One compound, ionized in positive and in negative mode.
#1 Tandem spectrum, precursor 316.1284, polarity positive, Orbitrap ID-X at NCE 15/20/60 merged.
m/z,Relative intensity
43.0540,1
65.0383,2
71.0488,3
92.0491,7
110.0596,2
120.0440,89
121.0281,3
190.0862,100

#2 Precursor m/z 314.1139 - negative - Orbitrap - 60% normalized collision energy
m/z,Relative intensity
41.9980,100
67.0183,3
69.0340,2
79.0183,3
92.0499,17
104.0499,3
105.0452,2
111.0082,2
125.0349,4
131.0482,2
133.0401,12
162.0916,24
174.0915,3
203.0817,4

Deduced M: 315.1211 from 316.1284 as [M+H]+, 315.1212 from 314.1139 as [M-H]-.
- Assigned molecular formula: C16H17N3O4
- Can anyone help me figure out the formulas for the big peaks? from the [M-H]- precursor, 203.0817 C11H11N2O2-, 162.0916 C10H12NO-, 133.0401 C7H5N2O-, 92.0499 C6H6N-, 41.9980 CNO-
- What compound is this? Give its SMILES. c1(C(=O)NNC(=O)c2ccco2)ccc(NC(=O)CCC)cc1
